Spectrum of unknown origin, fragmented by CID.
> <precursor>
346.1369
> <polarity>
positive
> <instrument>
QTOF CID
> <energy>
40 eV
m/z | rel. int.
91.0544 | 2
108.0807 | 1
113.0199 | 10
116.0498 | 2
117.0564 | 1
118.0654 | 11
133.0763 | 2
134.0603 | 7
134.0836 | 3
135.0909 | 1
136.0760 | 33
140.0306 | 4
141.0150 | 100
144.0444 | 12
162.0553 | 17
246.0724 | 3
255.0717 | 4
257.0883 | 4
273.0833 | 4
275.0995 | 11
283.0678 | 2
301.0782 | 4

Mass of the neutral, [M+H]+ basis: 346.1369 - 1.0073 = 345.1296 Da
Elemental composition C18H17F2N3O2 (+2.1 ppm, RDBE 11), picked from 67 formulas within 10 ppm.
Consistent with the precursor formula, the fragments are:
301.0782 C16H11F2N2O2+, loss of dimethylamine or ethylamine (C2H7N)
275.0995 C15H13F2N2O+, loss of C3H5NO
273.0833 C15H11F2N2O+, loss of C3H7NO
257.0883 C15H11F2N2+, loss of C3H7NO2
144.0444 C9H6NO+, loss of C9H12F2N2O
141.0150 C7H3F2O+, loss of C11H15N3O
134.0603 C8H8NO+, loss of C10H10F2N2O
118.0654 C8H8N+, loss of C10H10F2N2O2
113.0199 C6H3F2+, loss of C12H15N3O2
Possible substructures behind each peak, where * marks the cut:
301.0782 *C(=O)N1CCc2ccc(NC(=O)c3cc(F)cc(F)c3)cc21
275.0995 *N1CCc2ccc(NC(=O)c3cc(F)cc(F)c3)cc21
273.0833 *N1CCc2ccc(NC(=O)c3cc(F)cc(F)c3)cc21
144.0444 *C(=O)N1CCc2ccc(*)cc21
Match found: C18H17F2N3O2 / CCNC(=O)N1CCc2ccc(NC(=O)c3cc(F)cc(F)c3)cc21
